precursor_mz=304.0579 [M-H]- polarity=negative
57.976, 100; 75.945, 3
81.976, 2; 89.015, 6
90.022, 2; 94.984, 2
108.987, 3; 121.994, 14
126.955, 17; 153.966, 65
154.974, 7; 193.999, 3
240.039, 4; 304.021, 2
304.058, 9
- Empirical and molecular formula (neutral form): C14H15N3OS2
- Notes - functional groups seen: methoxy; thioether; pyridine; thiophene; imidazole
- Structure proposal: COc1c(C)cnc(CSc2nc3sccc3[nH]2)c1C
- MS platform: Orbitrap ID-X, MSn scans merged into one pseudo-MS2
- Energy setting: merged NCE 20/30/40/60
